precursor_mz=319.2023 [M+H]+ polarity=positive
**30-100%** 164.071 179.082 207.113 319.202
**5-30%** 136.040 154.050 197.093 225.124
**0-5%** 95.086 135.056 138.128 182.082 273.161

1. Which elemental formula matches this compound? C18H26N2O3
2. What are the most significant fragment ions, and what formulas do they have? 225.124 C11H17N2O3+; 207.113 C11H15N2O2+; 179.082 C9H11N2O2+; 164.071 C9H10NO2+; 136.040 C7H6NO2+
3. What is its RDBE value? 7
4. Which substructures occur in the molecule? amide, pyridine, morpholine
5. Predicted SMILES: O=C(c1ccc(C)nc1OCC)N1CCOCC12CCCCC2
6. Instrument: Bruker timsTOF Pro 2
7. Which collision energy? 20 eV
8. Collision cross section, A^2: 179.0
